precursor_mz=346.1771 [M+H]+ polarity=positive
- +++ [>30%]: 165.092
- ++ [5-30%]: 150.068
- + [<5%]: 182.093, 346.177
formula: C18H23N3O4
fragments: 165.092 C10H13O2+
groups: amide; methoxy; benzene ring; pyrazole
smiles: COc1ccc(OC)c(C(C)NC(=O)Cn2cc3c(n2)CCOC3)c1
instrument: Bruker timsTOF Pro 2
collision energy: 20 eV
ccs: 191.7
